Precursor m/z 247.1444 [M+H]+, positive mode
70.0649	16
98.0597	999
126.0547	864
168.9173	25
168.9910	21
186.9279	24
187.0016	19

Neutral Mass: 246.1368
Formula: C14H18N2O2
Class: Carboxylic acids and derivatives / Amino acids, peptides, and analogues
Smiles: Cc1cccc(C)c1NC(=O)CN1CCCC1=O
Name: Nefiracetam
Instrument: Orbitrap ID-X
Collision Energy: NCE 20%
